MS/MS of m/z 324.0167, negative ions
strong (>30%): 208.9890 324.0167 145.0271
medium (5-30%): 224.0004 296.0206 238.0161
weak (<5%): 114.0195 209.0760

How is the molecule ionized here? [M-H]-
Which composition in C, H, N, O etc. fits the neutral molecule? C11H10F3NO5S
Which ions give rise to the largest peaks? 296.0206 C10H9F3NO4S-, 208.9890 C7H4F3O2S-, 145.0271 C7H4F3-
Canonical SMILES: O=C(O)C1(O)CN(S(=O)(=O)c2ccccc2C(F)(F)F)C1
Instrument: Bruker timsTOF Pro 2
CE: 20 eV
Collision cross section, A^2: 158.4
